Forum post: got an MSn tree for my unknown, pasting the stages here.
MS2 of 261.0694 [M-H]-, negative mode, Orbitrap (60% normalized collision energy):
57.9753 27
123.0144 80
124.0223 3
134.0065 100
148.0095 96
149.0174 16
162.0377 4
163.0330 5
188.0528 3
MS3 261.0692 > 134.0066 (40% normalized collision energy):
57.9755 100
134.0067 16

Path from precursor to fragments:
C13H13N2O2S- -(C6H9NO2)-> C7H4NS-
{"formula": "C13H14N2O2S", "smiles": "O=C(O)C1CCN(c2nc3ccccc3s2)CC1"}
